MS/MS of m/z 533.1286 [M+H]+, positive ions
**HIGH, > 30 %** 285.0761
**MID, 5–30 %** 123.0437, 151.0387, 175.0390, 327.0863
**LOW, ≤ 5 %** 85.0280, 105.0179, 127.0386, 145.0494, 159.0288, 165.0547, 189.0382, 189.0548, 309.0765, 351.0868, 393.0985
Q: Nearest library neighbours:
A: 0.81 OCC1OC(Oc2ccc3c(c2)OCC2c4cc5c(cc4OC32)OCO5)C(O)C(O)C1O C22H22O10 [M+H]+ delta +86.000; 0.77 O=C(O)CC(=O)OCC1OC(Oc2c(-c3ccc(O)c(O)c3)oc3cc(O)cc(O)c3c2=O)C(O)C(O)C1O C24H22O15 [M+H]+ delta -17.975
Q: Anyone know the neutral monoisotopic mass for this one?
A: 532.1217
Q: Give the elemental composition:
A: C25H24O13
Q: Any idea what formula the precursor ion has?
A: C25H25O13+
Q: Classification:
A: Phenylpropanoids and polyketides > Isoflavonoids > Furanoisoflavonoids
Q: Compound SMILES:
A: c12cc3c(cc1C1COc4cc(OC5OC(COC(=O)CC(=O)O)C(O)C(O)C5O)ccc4C1O2)OCO3
Q: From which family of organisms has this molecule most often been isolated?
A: Fabaceae
Q: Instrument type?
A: Orbitrap ID-X
Q: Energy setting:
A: NCE 20%
